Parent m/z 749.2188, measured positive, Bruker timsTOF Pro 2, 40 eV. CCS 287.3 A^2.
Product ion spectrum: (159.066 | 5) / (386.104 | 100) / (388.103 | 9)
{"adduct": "[2M+Na]+", "neutral_mass": "363.1140", "formula": "C18H21NO5S", "precursor_ion": "C36H42N2NaO10S2+", "smiles": "CCCOC(=O)c1ccc(S(=O)(=O)N(C)c2ccccc2OC)cc1", "name": "propyl 4-[(2-methoxyphenyl)(methyl)sulfamoyl]benzoate"}
